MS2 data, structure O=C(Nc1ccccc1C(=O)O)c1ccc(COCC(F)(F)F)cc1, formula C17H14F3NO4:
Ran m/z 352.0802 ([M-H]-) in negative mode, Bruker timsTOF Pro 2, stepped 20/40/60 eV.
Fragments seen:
68.997:16 <CF3-> | 99.007:27 <C2H2F3O-> | 189.053:20 <C9H8F3O-> | 207.070:5 | 208.077:15 <C14H10NO-> | 210.092:2 <C14H12NO-> | 308.091:59 <C16H13F3NO2-> | 352.080:100 <C17H13F3NO4->
